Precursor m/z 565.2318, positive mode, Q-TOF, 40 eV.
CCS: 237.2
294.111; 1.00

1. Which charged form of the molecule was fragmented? [2M+Na]+
2. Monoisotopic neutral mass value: 271.1208
3. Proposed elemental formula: C16H17NO3
4. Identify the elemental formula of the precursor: C32H34N2NaO6+
5. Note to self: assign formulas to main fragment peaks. 294.111 C16H17NNaO3+
